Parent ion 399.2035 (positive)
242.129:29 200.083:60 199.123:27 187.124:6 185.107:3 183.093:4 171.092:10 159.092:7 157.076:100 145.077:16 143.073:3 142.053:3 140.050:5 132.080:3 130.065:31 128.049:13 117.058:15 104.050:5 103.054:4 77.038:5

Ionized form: [M+H]+. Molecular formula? C21H26N4O4. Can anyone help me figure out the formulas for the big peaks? 242.129 C14H16N3O+; 200.083 C11H10N3O+; 199.123 C13H15N2+; 157.076 C10H9N2+; 145.077 C9H9N2+. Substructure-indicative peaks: 77.038 = phenyl. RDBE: 11. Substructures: carboxylic acid, urea, benzene ring, pyrrolidine, pyrazole. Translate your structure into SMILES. CC(C)c1nn(-c2ccccc2)cc1CNC(=O)N1CC2COCC2(C(=O)O)C1. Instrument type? Bruker timsTOF Pro 2. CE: 60 eV. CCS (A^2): 199.2.
